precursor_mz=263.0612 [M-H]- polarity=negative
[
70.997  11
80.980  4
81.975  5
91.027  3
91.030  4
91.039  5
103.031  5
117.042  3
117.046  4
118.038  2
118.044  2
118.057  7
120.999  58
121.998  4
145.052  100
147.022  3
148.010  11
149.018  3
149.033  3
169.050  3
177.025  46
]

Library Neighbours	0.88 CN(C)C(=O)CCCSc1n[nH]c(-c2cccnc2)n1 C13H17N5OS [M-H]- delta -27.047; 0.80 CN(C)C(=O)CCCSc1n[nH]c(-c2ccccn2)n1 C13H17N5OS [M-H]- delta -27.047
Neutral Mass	264.0681
Formula	C11H12N4O2S
Smiles	COC(=O)C(C)Sc1n[nH]c(-c2cccnc2)n1
Instrument	Bruker timsTOF Pro 2
Collision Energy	60 eV
Ccs	160.1
